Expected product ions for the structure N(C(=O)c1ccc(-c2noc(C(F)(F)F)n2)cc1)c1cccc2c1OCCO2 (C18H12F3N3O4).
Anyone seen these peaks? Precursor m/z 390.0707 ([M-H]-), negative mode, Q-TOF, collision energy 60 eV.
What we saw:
68.9963, 62
87.0000, 64
116.0367, 20
116.0388, 39
136.9976, 999
142.0398, 27
142.0422, 26
209.0586, 44
236.0450, 47
236.0480, 57
264.0410, 24
